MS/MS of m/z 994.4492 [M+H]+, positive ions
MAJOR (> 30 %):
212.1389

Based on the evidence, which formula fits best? C43H67N11O12S2. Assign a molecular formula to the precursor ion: C43H68N11O12S2+. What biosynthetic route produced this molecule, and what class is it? Amino acids and Peptides; Oligopeptides. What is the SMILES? CCOc1ccc(CC2NC(=O)CCSSCC(C(=O)N3CCCC3C(=O)NC(CCCN)C(=O)NCC(N)=O)NC(=O)C(CC(N)=O)NC(=O)C(C(C)O)NC(=O)C(C(C)CC)NC2=O)cc1. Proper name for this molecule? Atosiban. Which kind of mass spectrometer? Orbitrap ID-X. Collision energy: 30% (normalized).
